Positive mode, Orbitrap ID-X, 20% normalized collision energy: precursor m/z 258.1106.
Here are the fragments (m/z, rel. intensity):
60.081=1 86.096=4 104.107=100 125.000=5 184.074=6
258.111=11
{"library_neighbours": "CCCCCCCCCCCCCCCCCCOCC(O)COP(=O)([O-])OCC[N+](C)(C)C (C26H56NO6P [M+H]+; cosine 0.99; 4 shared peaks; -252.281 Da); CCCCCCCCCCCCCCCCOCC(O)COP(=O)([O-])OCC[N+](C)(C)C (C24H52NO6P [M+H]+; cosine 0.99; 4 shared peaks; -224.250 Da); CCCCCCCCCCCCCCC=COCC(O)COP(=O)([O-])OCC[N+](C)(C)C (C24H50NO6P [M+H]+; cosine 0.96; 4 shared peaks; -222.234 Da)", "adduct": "[M]+", "formula": "C8H21NO6P+", "diagnostic_ions": "184.074 = phosphocholine head group, 104.107 = choline", "class": "Glycerophospholipids / Glycerophosphocholines", "np_class": "Fatty acids / Glycerophospholipids", "name": "Choline Alfoscerate", "smiles": "C[N+](C)(C)CCOP(=O)(O)OCC(O)CO"}
